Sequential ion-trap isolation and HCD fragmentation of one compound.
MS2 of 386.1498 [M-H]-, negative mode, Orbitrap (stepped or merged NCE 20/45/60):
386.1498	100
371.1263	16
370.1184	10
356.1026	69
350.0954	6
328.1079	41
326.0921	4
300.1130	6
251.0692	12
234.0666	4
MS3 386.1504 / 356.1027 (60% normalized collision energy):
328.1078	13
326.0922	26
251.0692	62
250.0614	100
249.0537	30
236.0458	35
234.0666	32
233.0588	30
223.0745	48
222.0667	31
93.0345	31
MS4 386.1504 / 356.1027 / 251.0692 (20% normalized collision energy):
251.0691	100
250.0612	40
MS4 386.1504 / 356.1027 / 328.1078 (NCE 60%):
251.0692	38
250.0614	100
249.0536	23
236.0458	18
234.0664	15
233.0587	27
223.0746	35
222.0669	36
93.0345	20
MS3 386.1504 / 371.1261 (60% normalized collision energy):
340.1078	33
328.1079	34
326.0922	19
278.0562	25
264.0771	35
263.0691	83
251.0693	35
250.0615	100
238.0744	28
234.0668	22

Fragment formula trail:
C23H20N3O3-, minus C2H6 gives C21H14N3O3-, minus CO gives C20H14N3O2-
C23H20N3O3-, minus CH3 gives C22H17N3O3-
Formula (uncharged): C23H21N3O3. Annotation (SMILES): COc1cc2ncnc(Nc3ccc(Oc4ccccc4)cc3C)c2cc1OC. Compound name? APS-2-79.
